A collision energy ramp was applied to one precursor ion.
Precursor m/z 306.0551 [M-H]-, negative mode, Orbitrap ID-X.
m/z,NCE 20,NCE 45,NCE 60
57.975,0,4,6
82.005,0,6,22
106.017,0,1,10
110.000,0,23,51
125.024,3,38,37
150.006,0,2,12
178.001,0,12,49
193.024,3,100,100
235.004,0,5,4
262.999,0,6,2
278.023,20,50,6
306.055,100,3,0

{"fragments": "278.023 C11H8N3O4S-, 125.024 C6H5O3-", "formula": "C13H13N3O4S", "smiles": "COc1coc(C(=O)Nc2nnc(C3CCC3)s2)cc1=O"}
